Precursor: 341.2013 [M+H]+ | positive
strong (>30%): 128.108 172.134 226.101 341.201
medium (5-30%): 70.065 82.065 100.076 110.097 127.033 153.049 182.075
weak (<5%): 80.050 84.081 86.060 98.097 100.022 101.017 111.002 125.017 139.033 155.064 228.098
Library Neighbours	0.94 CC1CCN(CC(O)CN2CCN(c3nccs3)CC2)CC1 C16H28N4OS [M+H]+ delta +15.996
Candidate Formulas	C11H23F3N8O (-2.0 ppm), C16H28N4O2S (+2.1 ppm), C19H30FO2P (-8.0 ppm), C20H30ClFO (-8.5 ppm), C14H27F3N4S (+9.3 ppm); 34 CHNOPSFCl formulas within 10 ppm
Formula	C16H28N4O2S
Fragments	226.101 C10H16N3OS+; 172.134 C9H18NO2+; 128.108 C7H14NO+
Rdbe	5
Smiles	CC1CN(CC(O)CN2CCN(c3nccs3)CC2)CC(C)O1
Name	1-(2,6-dimethylmorpholin-4-yl)-3-[4-(1,3-thiazol-2-yl)piperazin-1-yl]propan-2-ol
Instrument	Bruker timsTOF Pro 2
Collision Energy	stepped 20/40/60 eV
Ccs	180.3
